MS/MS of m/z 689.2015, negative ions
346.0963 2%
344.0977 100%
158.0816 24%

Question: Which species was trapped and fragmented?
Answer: [2M-H]-
Question: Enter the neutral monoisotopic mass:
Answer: 345.1046
Question: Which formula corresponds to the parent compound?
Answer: C15H20FNO5S
Question: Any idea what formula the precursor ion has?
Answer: C30H39F2N2O10S2-
Question: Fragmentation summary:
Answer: 344.0977 C15H19FNO5S-
Question: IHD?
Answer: 6
Question: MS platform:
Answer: Bruker timsTOF Pro 2
Question: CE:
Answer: 40 eV
Question: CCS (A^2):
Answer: 244.8
